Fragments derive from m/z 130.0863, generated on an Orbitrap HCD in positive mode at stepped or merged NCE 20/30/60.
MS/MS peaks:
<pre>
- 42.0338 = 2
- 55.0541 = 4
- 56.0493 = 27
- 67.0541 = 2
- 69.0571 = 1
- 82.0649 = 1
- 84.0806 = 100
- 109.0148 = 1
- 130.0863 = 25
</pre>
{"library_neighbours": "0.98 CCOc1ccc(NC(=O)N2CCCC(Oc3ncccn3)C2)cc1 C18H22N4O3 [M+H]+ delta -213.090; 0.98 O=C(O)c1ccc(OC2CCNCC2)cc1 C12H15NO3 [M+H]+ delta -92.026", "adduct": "[M+H]+", "neutral_mass": "129.0790", "formula": "C6H11NO2", "diagnostic_ions": "84.0806 = tetrahydropyridinium (piperidine type)", "class": "Amino acids, peptides, and analogues", "smiles": "O=C(O)C1CCCCN1", "name": "L-pipecolate", "reported_from": "Phaseolus vulgaris, Lunaria annua and 3 more"}
